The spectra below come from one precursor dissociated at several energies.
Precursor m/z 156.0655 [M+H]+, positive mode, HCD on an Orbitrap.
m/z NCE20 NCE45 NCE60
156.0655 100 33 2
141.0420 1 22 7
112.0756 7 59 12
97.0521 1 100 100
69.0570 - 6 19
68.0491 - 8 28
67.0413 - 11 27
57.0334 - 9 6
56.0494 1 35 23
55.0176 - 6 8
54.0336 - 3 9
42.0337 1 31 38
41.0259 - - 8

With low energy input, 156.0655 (C7H10NO3+) is the prominent product ion; with high energy input, 97.0521 (C5H7NO+) is.
Fragments: 141.0420 C6H7NO3+; 112.0756 C6H10NO+; 97.0521 C5H7NO+; 69.0570 C4H7N+; 68.0491 C4H6N+; 67.0413 C4H5N+; 56.0494 C3H6N+
Formula: C7H9NO3
Smiles: CCc1nc(C)c(C(=O)O)o1
